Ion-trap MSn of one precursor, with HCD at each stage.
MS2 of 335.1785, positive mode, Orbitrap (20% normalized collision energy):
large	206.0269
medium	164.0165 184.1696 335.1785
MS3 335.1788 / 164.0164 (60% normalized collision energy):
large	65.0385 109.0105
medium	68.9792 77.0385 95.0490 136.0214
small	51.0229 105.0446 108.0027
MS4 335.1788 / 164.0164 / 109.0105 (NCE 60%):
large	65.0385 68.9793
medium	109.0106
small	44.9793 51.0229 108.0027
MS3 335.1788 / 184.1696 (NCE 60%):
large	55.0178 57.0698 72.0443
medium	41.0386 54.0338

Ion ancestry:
C18H27N2O2S+, minus C10H21NO gives C8H6NOS+, minus C2HNO gives C6H5S+
C18H27N2O2S+, minus C7H5NOS gives C11H22NO+
Question: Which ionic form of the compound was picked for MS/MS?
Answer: [M+H]+
Question: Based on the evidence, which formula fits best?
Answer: C18H26N2O2S
Question: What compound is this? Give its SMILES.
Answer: n1(CCC(=O)N(CCCC)CCCC)c(=O)sc2ccccc21
